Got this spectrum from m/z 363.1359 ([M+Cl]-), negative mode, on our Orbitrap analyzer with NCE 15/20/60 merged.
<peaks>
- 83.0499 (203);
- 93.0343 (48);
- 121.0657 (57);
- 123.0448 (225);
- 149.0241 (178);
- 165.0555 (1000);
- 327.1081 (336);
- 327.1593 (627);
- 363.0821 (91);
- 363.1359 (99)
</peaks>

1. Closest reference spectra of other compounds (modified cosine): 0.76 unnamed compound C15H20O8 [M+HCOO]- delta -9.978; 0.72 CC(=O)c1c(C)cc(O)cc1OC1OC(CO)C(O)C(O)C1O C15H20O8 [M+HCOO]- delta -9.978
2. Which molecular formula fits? C20H24O4
3. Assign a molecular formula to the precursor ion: C20H24ClO4-
4. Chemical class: Linear diarylheptanoids
5. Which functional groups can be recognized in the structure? ketone, phenol, methoxy, benzene ring
6. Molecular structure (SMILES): c1cc(O)ccc1CCC(=O)CC(CCc1ccc(O)cc1)OC
